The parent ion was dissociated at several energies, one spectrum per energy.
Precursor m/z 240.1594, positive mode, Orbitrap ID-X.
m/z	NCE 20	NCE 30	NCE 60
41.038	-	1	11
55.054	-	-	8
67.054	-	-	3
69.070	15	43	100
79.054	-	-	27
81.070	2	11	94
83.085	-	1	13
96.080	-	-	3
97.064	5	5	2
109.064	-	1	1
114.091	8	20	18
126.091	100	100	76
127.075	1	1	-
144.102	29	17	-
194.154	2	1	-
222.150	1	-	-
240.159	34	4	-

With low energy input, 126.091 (C7H12NO+) is the prominent product ion; with high energy input, 69.070 (C5H9+) is.
ADDUCT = [M+H]+
FORMULA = C13H21NO3
SMILES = O=C(O)C1CCC(NC(=O)C2CCCC2)CC1
